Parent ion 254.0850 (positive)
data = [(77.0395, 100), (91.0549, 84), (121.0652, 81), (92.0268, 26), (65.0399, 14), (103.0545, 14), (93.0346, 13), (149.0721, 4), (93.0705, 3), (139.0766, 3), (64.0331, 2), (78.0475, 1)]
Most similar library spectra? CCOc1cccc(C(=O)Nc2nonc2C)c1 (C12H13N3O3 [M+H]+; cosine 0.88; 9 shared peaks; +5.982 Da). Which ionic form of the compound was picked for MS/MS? [M+H-NH3]+. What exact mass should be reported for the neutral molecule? 270.1038. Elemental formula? C12H18N2O3S. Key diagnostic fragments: 77.0395 = phenyl. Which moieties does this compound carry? primary amine; sulfonamide; benzene ring. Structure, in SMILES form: CCOc1cccc(S(=O)(=O)NC2CC(N)C2)c1. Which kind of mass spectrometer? Bruker timsTOF Pro 2. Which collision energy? 40 eV. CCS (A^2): 157.6.
